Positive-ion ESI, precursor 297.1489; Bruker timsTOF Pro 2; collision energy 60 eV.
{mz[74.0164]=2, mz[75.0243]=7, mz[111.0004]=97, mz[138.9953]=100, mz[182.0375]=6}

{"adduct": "[M+H]+", "formula": "C14H21ClN4O", "groups": "amide, guanidine, benzene ring, aryl chloride", "smiles": "CCNC(=NCCNC(=O)c1ccc(Cl)cc1)NCC", "name": "N-(2-{[bis(ethylamino)methylidene]amino}ethyl)-4-chlorobenzamide"}
